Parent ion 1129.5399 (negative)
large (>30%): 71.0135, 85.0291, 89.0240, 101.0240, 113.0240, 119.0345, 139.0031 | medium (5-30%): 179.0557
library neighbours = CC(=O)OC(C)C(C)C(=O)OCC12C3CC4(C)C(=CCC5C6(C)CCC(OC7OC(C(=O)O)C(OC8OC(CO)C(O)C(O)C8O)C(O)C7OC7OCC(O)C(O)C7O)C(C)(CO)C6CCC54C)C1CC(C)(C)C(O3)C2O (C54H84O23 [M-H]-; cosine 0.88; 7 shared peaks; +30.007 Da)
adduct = [M-H]-
neutral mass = 1130.5509
formula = C55H86O24
fragments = 119.0345 C4H7O4-; 113.0240 C5H5O3-; 101.0240 C4H5O3-; 89.0240 C3H5O3-; 85.0291 C4H5O2-
class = Lipids and lipid-like molecules > Prenol lipids > Terpene glycosides
smiles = CC=C(C)C(=O)OC1C(OC(C)=O)C2(CO)C(O)CC3(C)C(=CCC4C5(C)CCC(OC6OC(C(=O)O)C(OC7OC(CO)C(O)C(O)C7O)C(O)C6OC6OC(CO)C(O)C(O)C6O)C(C)(CO)C5CCC43C)C2CC1(C)C
name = Escin
instrument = Orbitrap ID-X
collision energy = merged NCE 20/30/60
